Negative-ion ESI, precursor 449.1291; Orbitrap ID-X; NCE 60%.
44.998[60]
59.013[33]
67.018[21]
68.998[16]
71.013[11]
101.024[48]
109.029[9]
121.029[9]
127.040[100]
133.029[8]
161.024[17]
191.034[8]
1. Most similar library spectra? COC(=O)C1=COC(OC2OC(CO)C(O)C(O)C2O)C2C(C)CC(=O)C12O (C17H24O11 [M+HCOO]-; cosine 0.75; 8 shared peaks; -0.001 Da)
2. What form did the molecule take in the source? [M+HCOO]-
3. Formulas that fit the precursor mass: C22H26ClO3P (+0.2 ppm), C13H22FN8O2PS (+0.2 ppm), C20H22FN2O4P (+1.9 ppm), C17H24O11 (-2.4 ppm), C18H28O6S2 (-4.5 ppm); 84 CHNOPSFCl formulas within 5 ppm
4. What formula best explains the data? C17H24O11
5. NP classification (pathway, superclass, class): Terpenoids > Monoterpenoids
6. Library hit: Gardenoside
7. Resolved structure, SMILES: COC(=O)C1=COC(OC2OC(CO)C(O)C(O)C2O)C2C1C=CC2(O)CO
8. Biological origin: Gardenia jasminoides, Galium mollugo, Catunaregam nilotica, Tocoyena formosa and 3 more
